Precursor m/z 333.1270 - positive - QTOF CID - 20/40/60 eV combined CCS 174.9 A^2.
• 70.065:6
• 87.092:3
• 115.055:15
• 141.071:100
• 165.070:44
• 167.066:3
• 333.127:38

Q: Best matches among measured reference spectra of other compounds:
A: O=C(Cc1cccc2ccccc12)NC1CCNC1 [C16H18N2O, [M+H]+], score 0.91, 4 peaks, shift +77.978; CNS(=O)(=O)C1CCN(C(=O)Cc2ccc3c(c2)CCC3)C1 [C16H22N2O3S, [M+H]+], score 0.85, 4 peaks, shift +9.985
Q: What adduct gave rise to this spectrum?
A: [M+H]+
Q: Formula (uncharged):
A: C17H20N2O3S
Q: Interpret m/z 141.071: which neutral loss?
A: C6H12N2O3S
Q: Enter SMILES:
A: CS(=O)(=O)NC1CCN(C(=O)Cc2cccc3ccccc23)C1
